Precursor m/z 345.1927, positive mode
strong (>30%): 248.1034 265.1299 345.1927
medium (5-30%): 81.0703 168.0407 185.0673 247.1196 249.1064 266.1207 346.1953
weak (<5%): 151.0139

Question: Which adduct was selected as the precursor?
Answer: [M+H]+
Question: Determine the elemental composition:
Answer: C18H24N4O3
Question: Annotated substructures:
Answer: amide; pyrazole
Question: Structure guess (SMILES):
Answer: C1C=CCCC1NC(=O)c1c(O)c(C(=O)NC2CC=CCC2)nn1C
Question: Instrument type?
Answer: Bruker timsTOF Pro 2
Question: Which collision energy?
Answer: 20 eV
Question: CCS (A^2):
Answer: 189.1
